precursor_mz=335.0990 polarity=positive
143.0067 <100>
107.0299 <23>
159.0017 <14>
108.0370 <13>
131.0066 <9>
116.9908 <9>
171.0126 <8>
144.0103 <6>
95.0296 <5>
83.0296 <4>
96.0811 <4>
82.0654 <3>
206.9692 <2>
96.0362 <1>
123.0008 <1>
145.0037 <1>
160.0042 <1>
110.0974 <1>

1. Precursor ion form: [M+H]+
2. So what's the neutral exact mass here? 334.0918
3. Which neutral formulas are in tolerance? C14H20ClFN2O2S (-0.2 ppm), C15H21ClFO3P (+4.9 ppm), C10H13F3N8S (-5.6 ppm), C13H23N2O2PS2 (-6.4 ppm); 93 CHNOPSFCl formulas within 10 ppm
4. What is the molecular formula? C14H20ClFN2O2S
5. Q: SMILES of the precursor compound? C1CCC(C(C)N)CN1S(=O)(=O)c1cc(C)c(F)cc1Cl
6. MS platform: Bruker timsTOF Pro 2
7. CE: 60 eV
8. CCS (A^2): 173.0
